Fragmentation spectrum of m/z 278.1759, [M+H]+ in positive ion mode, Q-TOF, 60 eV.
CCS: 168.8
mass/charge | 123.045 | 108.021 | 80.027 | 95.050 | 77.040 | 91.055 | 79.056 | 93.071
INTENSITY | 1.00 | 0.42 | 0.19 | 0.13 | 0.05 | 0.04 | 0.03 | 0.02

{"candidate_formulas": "C9H23N7OS (+0.5 ppm), C16H23NO3 (+3.0 ppm), C14H25F2NS (+3.8 ppm), C9H20FN7O2 (+8.6 ppm); 9 CHNOPSFCl formulas within 10 ppm", "formula": "C16H23NO3", "precursor_ion": "C16H24NO3+", "fragments": "123.045 C7H7O2+, 108.021 C6H4O2+, 95.050 C6H7O+, 91.055 C7H7+, 80.027 C5H4O+, 77.040 C6H5+", "smiles": "CCc1occc1C(=O)N1CCC(C2CCOCC2)C1"}
